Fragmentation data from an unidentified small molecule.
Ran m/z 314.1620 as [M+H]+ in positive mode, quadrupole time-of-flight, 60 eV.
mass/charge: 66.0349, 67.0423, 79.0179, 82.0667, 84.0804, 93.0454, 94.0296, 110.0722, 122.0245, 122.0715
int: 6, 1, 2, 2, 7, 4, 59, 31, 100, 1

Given [M+H]+, one obtains M = 314.1620 - 1.0073 = 313.1547 Da.
Of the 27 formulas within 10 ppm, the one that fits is C16H19N5O2 (+2.7 ppm, RDBE 10).
Subformula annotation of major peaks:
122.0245 C6H4NO2+, loss of C10H16N4
110.0722 C5H8N3+, loss of C11H12N2O2
94.0296 C5H4NO+, loss of C11H16N4O
93.0454 C5H5N2+, loss of C11H15N3O2
84.0804 C5H10N+, loss of C11H10N4O2; tetrahydropyridinium (piperidine type)
66.0349 C4H4N+, loss of C12H16N4O2
Output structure Cc1ccc(NC2CCN(C(=O)c3ccc(O)nc3)CC2)nn1, formula C16H19N5O2.
